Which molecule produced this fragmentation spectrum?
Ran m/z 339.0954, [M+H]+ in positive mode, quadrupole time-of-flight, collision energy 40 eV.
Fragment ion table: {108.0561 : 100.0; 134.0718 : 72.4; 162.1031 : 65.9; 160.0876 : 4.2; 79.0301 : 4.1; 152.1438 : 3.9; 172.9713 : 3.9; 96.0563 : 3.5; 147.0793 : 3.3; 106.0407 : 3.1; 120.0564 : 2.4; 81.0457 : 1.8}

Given [M+H]+, one obtains M = 339.0954 - 1.0073 = 338.0881 Da.
Formula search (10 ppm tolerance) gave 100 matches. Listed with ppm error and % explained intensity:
C11H19FN4O3S2 -0.4 ppm, 100%
C11H19N2O8P +0.7 ppm, 100%
C12H23N2O3PS2 -1.9 ppm, 100%
C14H18N4O2S2 +3.0 ppm, 100%
Fragment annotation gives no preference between C14H18N4O2S2 and C11H19N2O8P; C14H18N4O2S2 is the formula (+3.0 ppm, RDBE 8).
Proposed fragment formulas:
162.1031 C9H12N3+, loss of C5H7NO2S2
160.0876 C9H10N3+, loss of C5H9NO2S2
134.0718 C7H8N3+, loss of C7H11NO2S2
108.0561 C5H6N3+, loss of C9H13NO2S2
79.0301 C4H3N2+, loss of C10H16N2O2S2
Give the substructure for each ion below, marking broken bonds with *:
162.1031 *C1CCN(c2ncccn2)CC1
160.0876 *C1CCN(c2ncccn2)CC1
79.0301 *c1ncccn1
Candidate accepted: Cc1ccc(S(=O)(=O)NC2CCN(c3ncccn3)CC2)s1, C14H18N4O2S2.
